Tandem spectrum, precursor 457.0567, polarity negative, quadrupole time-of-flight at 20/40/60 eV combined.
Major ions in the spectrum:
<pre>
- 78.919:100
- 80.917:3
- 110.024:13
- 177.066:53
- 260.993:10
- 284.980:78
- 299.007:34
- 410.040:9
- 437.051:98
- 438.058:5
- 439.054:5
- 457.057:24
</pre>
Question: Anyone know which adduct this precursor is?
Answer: [M-H]-
Question: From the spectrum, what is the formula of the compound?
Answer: C22H20BrFN2O3
Question: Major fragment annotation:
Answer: 437.051 C22H18BrN2O3-; 299.007 C16H12BrO-; 284.980 C14H8BrNO-; 177.066 C9H9N2O2-; 78.919 Br-
Question: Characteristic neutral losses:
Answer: FH (hydrogen fluoride) to 437.051
Question: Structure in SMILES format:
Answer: O=C(CCCNC(=O)c1ccco1)NC(c1ccccc1)c1ccc(Br)cc1F
Question: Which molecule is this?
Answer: N-[(4-bromo-2-fluorophenyl)(phenyl)methyl]-4-[(furan-2-yl)formamido]butanamide
